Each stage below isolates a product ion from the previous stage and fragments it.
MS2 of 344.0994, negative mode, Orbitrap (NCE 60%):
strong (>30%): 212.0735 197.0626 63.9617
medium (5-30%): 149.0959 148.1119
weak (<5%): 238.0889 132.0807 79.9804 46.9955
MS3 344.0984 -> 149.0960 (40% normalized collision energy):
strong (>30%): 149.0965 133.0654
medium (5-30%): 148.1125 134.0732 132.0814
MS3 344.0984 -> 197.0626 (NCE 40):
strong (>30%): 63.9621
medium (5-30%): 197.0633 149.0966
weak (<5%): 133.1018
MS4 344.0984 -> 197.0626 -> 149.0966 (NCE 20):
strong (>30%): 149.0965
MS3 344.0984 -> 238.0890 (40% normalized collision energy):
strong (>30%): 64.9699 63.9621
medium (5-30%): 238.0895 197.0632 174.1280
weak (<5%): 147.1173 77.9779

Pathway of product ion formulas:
C15H22NO4S2- -(C5H9NO2S)-> C10H13O2S- -(OS)-> C10H13O-
- Ionized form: [M-H]-
- Candidate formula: C15H23NO4S2
- Top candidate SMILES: c1(C(C)(C)C)ccc(S(=O)(=O)NC(CCSC)C(=O)O)cc1
- Which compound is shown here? ((4-(tert-butyl)phenyl)sulfonyl)methionine
